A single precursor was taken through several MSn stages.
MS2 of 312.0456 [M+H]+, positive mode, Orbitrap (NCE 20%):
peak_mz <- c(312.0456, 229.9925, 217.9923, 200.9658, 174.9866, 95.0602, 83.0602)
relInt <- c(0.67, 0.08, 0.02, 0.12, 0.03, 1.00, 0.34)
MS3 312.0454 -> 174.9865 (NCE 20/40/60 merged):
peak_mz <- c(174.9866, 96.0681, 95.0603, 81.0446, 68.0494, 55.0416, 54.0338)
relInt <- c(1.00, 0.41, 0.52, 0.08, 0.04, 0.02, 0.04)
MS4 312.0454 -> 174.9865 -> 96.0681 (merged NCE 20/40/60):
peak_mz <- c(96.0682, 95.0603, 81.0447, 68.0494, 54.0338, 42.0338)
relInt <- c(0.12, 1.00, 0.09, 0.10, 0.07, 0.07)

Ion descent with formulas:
C11H15BrN5O+ -(C6H7N3O)-> C5H8BrN2+ -(Br)-> C5H8N2+
1. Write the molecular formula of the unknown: C11H14BrN5O
2. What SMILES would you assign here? Cc1nn(C)c(C(=O)NCc2cnn(C)c2)c1Br
